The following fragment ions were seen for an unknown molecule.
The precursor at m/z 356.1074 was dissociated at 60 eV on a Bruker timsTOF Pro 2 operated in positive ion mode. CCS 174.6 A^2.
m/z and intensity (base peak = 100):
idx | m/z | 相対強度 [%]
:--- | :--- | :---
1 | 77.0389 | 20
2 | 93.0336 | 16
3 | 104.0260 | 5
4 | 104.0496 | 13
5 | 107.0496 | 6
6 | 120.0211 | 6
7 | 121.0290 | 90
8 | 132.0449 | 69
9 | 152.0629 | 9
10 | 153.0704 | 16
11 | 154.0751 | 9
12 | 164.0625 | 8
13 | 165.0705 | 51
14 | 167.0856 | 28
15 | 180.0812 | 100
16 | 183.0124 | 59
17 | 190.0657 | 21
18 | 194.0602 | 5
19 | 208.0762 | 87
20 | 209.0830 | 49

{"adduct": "[M+H]+", "neutral_mass": "355.0991", "precursor_ion": "C18H18N3O3S+", "fragments": "208.0762 C14H10NO+, 190.0657 C14H8N+, 183.0124 C8H7O3S+, 180.0812 C13H10N+, 132.0449 C8H6NO+", "diagnostic_ions": "77.0389 = phenyl", "formula": "C18H17N3O3S", "rdbe": "12", "groups": "amide; sulfone; benzene ring; imidazole", "smiles": "CS(=O)(=O)c1ccc(C(=O)Nc2cccc(Cn3ccnc3)c2)cc1"}
